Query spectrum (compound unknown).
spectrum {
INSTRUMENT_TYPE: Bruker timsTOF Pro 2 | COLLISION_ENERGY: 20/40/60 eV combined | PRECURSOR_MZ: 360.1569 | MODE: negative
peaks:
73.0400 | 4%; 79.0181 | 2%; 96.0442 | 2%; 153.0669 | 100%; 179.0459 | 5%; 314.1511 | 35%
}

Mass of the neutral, [M+HCOO]- basis: 360.1569 - 44.9982 = 315.1587 Da
Got 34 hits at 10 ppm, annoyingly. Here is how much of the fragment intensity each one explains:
C10H21N9OS -0.9 ppm, 100%
C17H21N3O3 +1.3 ppm, 100%
C15H18FN7 -6.6 ppm, 100%
C13H17N9O +9.8 ppm, 100%
Explained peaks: C17H21N3O3 ties C15H18FN7. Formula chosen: C17H21N3O3 (+1.3 ppm, RDBE 9).
Can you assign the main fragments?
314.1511 C17H20N3O3-, loss of formic acid from the adduct (CH2O2)
179.0459 C8H7N2O3-, loss of C10H15NO2
153.0669 C7H9N2O2-, loss of C11H13NO3
73.0400 C2H5N2O-, loss of C16H17NO4
Candidate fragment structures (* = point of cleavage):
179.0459 *C(=O)NCC(=O)NCc1ccco1
153.0669 *NCC(=O)NCc1ccco1
Name: 2-({[(4-ethylphenyl)methyl]carbamoyl}amino)-N-[(furan-2-yl)methyl]acetamide; Formula: C17H21N3O3; SMILES: c1cc(CNC(=O)NCC(=O)NCc2ccco2)ccc1CC
